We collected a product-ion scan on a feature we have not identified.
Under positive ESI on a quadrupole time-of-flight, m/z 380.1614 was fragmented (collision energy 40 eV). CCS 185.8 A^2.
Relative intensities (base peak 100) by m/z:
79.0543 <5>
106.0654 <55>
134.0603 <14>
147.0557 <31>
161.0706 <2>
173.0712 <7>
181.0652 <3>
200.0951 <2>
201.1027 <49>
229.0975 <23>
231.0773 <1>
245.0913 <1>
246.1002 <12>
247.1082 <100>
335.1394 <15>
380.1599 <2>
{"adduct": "[M+H]+", "formula": "C21H21N3O4", "smiles": "NC(=O)C(OC(=O)C1CCN(c2nc3ccccc3o2)CC1)c1ccccc1"}
